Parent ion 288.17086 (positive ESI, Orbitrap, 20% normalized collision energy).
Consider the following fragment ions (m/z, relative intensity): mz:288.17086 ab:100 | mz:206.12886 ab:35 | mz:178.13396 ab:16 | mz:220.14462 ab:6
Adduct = [M+H]+
Formula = C16H21N3O2
Smiles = CC(C)(C)c1ccnc(N2CCOC(c3ccco3)C2)n1
Name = 4-(4-tert-butylpyrimidin-2-yl)-2-(furan-2-yl)morpholine
